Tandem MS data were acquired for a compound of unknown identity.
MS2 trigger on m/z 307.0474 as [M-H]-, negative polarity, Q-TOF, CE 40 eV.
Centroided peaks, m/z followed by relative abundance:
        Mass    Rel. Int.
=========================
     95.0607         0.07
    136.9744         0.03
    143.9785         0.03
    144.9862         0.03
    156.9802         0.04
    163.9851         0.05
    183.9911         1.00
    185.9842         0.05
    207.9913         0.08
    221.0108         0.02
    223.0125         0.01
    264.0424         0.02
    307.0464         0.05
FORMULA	C13H10F2N4OS
SMILES	Cc1c(C(=O)Nc2nc3cc(F)c(F)cc3s2)cnn1C
